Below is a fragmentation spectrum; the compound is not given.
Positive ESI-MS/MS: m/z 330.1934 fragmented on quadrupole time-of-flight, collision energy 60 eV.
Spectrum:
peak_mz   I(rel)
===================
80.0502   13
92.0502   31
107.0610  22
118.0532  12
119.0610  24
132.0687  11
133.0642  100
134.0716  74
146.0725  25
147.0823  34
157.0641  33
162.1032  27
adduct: [M+H]+
formula: C17H23N5O2
smiles: CCc1nnnn1-c1ccccc1NC(=O)COC1CCCCC1
